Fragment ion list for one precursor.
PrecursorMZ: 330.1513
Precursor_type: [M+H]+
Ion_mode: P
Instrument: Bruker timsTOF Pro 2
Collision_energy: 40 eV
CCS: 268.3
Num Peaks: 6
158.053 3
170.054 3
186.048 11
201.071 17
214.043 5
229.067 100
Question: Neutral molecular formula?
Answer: C19H20FNO3
Question: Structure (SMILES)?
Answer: COc1ccc(-c2ccc(C(=O)NCC3(CO)CC3)c(F)c2)cc1
Question: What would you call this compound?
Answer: 3-fluoro-N-{[1-(hydroxymethyl)cyclopropyl]methyl}-4'-methoxy-[1,1'-biphenyl]-4-carboxamide
